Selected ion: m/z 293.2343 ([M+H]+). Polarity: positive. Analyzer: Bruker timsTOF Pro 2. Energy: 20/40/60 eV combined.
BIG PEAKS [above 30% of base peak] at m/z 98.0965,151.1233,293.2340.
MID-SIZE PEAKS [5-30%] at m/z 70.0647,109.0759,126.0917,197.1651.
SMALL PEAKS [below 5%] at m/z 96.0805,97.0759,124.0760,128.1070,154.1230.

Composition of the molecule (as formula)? C16H28N4O. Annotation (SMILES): C(C(C)CNC(=O)C1CCCN(C)C1)n1nc(C)cc1C.
